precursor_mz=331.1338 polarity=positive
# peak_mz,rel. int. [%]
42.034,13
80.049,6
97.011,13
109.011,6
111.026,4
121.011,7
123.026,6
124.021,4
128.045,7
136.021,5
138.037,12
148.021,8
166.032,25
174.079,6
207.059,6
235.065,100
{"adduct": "[M+H]+", "candidate_formulas": "C9H17F3N6O4 (+0.6 ppm), C15H18N6OS (+0.7 ppm), C14H22F4O2S (-3.5 ppm), C20H20F2S (+3.5 ppm), C12H16F6N4 (-4.2 ppm); 33 CHNOPSFCl formulas within 5 ppm", "formula": "C15H18N6OS", "groups": "amide, thiophene, pyrazole", "smiles": "Cc1cc(C)n(C(CNC(=O)c2cn(C)nn2)c2cccs2)n1", "instrument": "Orbitrap ID-X, MSn scans merged into one pseudo-MS2", "collision_energy": "NCE 15/20/40/60 merged"}
